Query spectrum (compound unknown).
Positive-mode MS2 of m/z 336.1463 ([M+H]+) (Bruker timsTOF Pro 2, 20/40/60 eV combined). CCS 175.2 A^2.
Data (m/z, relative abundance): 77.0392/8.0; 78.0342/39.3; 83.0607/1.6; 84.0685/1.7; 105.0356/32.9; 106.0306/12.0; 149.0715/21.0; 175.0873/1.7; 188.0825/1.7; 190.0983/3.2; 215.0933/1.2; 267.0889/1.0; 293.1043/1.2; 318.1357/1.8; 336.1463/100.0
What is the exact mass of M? 335.1382
What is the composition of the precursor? C18H18N5O2+
Which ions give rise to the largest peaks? 149.0715 C8H9N2O+, 106.0306 C6H4NO+, 78.0342 C5H4N+, 77.0392 C6H5+
Any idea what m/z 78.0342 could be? C5H4N+
Name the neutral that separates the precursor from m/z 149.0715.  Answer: C10H9N3O
Substructure-indicative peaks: 77.0392 = phenyl
Chemical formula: C18H17N5O2
What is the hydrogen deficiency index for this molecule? 13
Anyone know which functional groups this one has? amide, aniline nitrogen, benzene ring, pyridine, piperazine
Inferred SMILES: N1(C(=O)c2ccccn2)CCN(c2noc(-c3ccccc3)n2)CC1
